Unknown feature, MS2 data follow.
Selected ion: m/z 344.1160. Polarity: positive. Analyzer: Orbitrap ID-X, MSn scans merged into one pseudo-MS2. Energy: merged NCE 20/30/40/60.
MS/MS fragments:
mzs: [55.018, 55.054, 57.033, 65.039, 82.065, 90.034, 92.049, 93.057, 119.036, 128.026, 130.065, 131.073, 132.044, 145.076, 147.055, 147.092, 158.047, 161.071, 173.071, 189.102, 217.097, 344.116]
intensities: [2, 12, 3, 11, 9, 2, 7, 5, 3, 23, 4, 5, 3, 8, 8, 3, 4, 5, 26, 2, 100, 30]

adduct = [M+H]+
formula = C18H18ClN3O2
smiles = O=C(Nc1cccc(N2CCCCC2=O)c1)Nc1ccccc1Cl
